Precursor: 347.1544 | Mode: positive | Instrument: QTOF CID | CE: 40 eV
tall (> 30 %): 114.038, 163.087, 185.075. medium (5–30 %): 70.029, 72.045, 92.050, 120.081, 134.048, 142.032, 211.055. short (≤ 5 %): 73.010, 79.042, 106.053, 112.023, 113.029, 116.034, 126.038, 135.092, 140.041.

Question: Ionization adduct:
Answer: [M+H]+
Question: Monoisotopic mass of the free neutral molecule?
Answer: 346.1463
Question: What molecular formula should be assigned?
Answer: C17H22N4O2S
Question: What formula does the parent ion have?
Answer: C17H23N4O2S+
Question: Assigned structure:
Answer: CCC(NC(=O)N1CCOC(c2nc(C)cs2)C1)c1ccncc1
